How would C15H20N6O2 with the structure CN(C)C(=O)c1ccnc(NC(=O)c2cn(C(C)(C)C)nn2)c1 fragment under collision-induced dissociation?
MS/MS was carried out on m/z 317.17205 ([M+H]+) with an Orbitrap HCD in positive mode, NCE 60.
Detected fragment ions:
strong (>30%): 57.06975 58.02860 176.08206
medium (5-30%): 44.04942 72.04422 105.04459 107.06027 119.06030 131.02399 132.05562 133.03958 133.06346 135.05519 147.05530 148.08694 149.07095 160.05052 167.08164 178.09770 205.10870
